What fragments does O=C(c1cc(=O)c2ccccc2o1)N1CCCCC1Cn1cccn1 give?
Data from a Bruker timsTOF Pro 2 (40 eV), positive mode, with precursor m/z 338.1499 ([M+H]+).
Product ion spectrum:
270.113 100
89.039 21
242.118 13
145.029 12
173.024 10
121.029 8
117.034 8
Collision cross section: 181.9
